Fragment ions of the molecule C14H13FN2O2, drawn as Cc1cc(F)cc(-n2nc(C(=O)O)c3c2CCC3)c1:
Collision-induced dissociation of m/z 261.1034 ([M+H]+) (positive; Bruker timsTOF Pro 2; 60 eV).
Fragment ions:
109.046:100[C7H6F+] 83.030:52 149.065:27 186.062:15 199.070:13[C12H8FN2+] 133.046:12 148.057:11 172.055:10[C11H7FN+] 185.059:10 134.042:9 187.068:8[C11H8FN2+]
CCS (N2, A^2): 159.9
